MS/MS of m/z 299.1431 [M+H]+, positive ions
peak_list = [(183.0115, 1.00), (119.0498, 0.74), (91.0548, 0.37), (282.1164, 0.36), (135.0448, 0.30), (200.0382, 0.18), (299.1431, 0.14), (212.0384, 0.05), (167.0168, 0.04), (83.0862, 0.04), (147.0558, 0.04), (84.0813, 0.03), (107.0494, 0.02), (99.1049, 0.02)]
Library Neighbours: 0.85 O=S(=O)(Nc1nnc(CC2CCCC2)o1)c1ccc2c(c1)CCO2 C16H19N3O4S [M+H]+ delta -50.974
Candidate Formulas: C14H22N2O3S (+2.4 ppm), C13H24ClFO4 (+3.7 ppm), C11H21ClF2N4O (-4.6 ppm), C9H23ClN6OS (+5.3 ppm), C16H23ClO3 (+7.6 ppm); 31 CHNOPSFCl formulas within 10 ppm
Formula: C14H22N2O3S
Precursor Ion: C14H23N2O3S+
Fragments: 282.1164 C14H20NO3S+, 212.0384 C9H10NO3S+, 200.0382 C8H10NO3S+, 183.0115 C8H7O3S+, 167.0168 C8H7O2S+, 119.0498 C8H7O+, 91.0548 C7H7+, 83.0862 C6H11+
Rdbe: 5
Groups: primary amine; sulfonamide; benzene ring
Name: N-(2-amino-2-ethylbutyl)-2,3-dihydro-1-benzofuran-5-sulfonamide
Smiles: CCC(N)(CC)CNS(=O)(=O)c1ccc2c(c1)CCO2
Instrument: Bruker timsTOF Pro 2
Collision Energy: stepped 20/40/60 eV
Ccs: 171.9
